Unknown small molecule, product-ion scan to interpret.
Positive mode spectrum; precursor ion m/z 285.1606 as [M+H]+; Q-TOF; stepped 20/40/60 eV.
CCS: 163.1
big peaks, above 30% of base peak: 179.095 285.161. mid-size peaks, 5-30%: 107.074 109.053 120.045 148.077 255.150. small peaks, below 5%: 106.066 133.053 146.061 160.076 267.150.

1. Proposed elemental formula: C17H20N2O2
2. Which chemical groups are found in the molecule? alcohol; aniline nitrogen; benzene ring; pyridine
3. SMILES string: c1cnc(CN2CC(C)(CO)Oc3ccccc32)c(C)c1
